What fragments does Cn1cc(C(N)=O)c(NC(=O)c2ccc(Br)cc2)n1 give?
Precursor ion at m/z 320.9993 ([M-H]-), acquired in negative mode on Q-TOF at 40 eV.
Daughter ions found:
mz,intensity
78.919,100
96.057,2
108.021,3
122.036,3
154.945,4
154.951,2
165.043,4
197.952,8
222.949,21
277.995,5
302.989,18
303.997,3
Collision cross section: 168.3
